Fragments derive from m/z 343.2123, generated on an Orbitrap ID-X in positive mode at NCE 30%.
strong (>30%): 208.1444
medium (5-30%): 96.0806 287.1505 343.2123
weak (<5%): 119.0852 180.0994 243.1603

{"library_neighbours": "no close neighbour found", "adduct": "[M+H]+", "neutral_mass": "342.2056", "formula": "C19H26N4O2", "smiles": "CC(C)c1nnc(C2CCN(CC(=O)NCc3ccccc3)CC2)o1"}
